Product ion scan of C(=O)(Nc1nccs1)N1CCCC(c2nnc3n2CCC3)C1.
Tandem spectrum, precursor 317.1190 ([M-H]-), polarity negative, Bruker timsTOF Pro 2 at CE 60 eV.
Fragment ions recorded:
96.057;0.190(C4H6N3-) 97.994;0.426(C3H2N2S-) 99.003;0.153(C3H3N2S-) 108.056;0.054(C5H6N3-) 122.073;0.096(C6H8N3-) 165.114;0.071(C8H13N4-) 191.128;0.056(C10H15N4-) 259.132;1.000
CCS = 173.4
